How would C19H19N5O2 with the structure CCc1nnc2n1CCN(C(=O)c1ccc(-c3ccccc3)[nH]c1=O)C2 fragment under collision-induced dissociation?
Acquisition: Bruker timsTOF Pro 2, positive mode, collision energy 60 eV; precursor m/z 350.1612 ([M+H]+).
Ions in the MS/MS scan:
104.0498 = 59
110.0717 = 77
115.0546 = 999
127.0550 = 99
142.0658 = 213
152.0500 = 50
153.1142 = 161
198.0560 = 640
Collision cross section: 187.2
